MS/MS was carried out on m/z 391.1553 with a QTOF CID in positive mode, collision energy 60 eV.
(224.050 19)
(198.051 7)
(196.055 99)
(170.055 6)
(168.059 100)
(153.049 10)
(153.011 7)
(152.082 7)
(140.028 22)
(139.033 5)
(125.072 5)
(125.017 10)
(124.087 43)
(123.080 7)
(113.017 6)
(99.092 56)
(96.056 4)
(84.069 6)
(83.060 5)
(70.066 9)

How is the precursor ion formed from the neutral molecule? [M+H]+
Give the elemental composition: C17H22N6O3S
Which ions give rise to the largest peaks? 196.055 C8H10N3OS+; 168.059 C7H10N3S+; 140.028 C5H6N3S+; 124.087 C6H10N3+; 99.092 C5H11N2+
Output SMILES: c1conc1CN1CCN(C(=O)Cc2csc(N3CCCNC3=O)n2)CC1
Q: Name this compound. 1-[4-(2-{4-[(1,2-oxazol-3-yl)methyl]piperazin-1-yl}-2-oxoethyl)-1,3-thiazol-2-yl]-1,3-diazinan-2-one
